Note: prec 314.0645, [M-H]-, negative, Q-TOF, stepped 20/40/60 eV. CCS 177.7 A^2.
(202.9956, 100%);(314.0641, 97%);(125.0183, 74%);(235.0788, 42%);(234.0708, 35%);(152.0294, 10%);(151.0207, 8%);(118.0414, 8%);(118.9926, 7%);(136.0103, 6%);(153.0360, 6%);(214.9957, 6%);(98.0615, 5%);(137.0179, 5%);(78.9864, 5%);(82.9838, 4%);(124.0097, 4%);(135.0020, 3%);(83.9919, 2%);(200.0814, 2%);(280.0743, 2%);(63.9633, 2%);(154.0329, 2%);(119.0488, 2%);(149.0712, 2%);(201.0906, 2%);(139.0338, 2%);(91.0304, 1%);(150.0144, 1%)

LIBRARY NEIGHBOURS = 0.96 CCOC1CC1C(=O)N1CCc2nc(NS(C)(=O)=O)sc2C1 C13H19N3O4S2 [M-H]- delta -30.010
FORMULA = C12H17N3O3S2
PRECURSOR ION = C12H16N3O3S2-
NAME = N-[5-(2-cyclopropylacetyl)-4H,5H,6H,7H-[1,3]thiazolo[5,4-c]pyridin-2-yl]methanesulfonamide
SMILES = CS(=O)(=O)Nc1nc2c(s1)CN(C(=O)CC1CC1)CC2
